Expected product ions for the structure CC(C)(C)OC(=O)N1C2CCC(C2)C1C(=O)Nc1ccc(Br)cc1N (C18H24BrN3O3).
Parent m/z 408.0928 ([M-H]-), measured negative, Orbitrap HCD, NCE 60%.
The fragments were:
strong (>30%): 290.029 [C13H13BrN3-] 78.918 [Br-] 274.969
medium (5-30%): 194.955 108.021 288.013 [C13H11BrN3-] 259.981 273.003 [C13H10BrN2-] 284.010 219.951 [C8H3BrN3-] 316.008 [C14H11BrN3O-] 221.966 [C8H5BrN3-] 308.040 [C13H15BrN3O-]
